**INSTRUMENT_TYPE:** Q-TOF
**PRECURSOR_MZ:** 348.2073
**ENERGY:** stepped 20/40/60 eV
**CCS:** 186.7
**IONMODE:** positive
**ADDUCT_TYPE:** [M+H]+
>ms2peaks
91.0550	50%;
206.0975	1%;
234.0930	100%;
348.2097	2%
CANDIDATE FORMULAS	C22H25N3O (+0.8 ppm), C9H24F3N9O2 (-1.4 ppm), C10H28F2N7O2P (-2.9 ppm), C12H26FN9S (-4.5 ppm); 28 CHNOPSFCl formulas within 10 ppm
FORMULA	C22H25N3O
FRAGMENTS	234.0930 C16H12NO+; 91.0550 C7H7+
DIAGNOSTIC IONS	91.0550 = benzyl/tropylium
RDBE	12
SMILES	CC1(C)CN(C(=O)c2cn(Cc3ccccc3)c3ccccc23)CCN1
NAME	1-benzyl-3-(3,3-dimethylpiperazine-1-carbonyl)-1H-indole
